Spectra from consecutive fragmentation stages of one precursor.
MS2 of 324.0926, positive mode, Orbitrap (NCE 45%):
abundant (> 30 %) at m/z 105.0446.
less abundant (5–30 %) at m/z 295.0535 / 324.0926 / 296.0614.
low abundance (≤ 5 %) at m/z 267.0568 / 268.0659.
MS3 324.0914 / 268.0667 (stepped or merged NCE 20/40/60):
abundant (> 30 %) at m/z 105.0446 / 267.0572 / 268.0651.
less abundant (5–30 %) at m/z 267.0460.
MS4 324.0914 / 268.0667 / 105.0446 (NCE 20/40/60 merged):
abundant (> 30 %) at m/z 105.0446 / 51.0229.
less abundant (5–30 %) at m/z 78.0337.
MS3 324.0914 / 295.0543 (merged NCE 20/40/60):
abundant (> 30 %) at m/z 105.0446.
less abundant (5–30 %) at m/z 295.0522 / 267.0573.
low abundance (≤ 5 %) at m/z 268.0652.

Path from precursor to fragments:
C16H14N5OS+, minus C2H5 gives C14H9N5OS+
By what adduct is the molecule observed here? [M+H]+
Neutral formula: C16H13N5OS
Structure, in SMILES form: CCOc1ccccc1-c1nn2c(-c3ccncc3)nnc2s1
